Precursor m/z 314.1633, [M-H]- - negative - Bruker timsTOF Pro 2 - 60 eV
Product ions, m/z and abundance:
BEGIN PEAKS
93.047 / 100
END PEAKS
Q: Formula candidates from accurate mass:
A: C16H21N5O2 (+3.3 ppm), C13H25N5O2S (-7.4 ppm), C13H27F2NO3S (+8.3 ppm), C13H22F5N3 (-8.9 ppm); 23 CHNOPSFCl formulas within 10 ppm
Q: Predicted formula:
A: C16H21N5O2
Q: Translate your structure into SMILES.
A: CCc1nnc(CC2CCC(NC(=O)c3ccnnc3C)C2)o1
